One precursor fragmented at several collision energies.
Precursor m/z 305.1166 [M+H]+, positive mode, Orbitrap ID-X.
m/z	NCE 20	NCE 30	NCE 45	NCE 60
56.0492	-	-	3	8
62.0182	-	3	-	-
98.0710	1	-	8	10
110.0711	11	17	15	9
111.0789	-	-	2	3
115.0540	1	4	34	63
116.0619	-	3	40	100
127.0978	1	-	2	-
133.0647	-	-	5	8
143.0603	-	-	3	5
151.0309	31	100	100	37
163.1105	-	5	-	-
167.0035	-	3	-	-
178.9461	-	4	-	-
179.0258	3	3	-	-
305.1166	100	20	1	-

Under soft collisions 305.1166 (C15H18ClN4O+) leads; under hard collisions 116.0619 (C9H8+) leads.
Identify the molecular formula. C15H17ClN4O
Putative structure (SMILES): Cc1nnc(CNC(=O)C2(c3ccc(Cl)cc3)CC2)n1C
Compound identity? 1-(4-chlorophenyl)-N-[(4,5-dimethyl-4H-1,2,4-triazol-3-yl)methyl]cyclopropane-1-carboxamide
